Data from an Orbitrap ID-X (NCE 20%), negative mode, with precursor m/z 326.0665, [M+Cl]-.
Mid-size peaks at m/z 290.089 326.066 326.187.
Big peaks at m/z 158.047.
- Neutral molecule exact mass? 291.0968
- Candidate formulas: C11H21Cl2F2NO (+0.9 ppm), C12H13N5O4 (+1.2 ppm), C9H14FN5O5 (-2.7 ppm), C15H12F3N3 (-4.2 ppm), C9H20ClF2N3OS (-4.4 ppm); 18 CHNOPSFCl formulas within 5 ppm
- MolecularFormula: C12H13N5O4
- Which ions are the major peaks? 290.089 C12H12N5O4-, 158.047 C7H4N5-
- What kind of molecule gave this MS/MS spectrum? Pyrrolopyrimidine nucleosides and nucleotides
- Metabolite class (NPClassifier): Carbohydrates / Nucleosides / Purine nucleos(t)ides
- Structure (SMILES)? O1C(CO)C(O)C(O)C1n1cc(C#N)c2c(N)ncnc21
- Molecule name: Toyocamycin
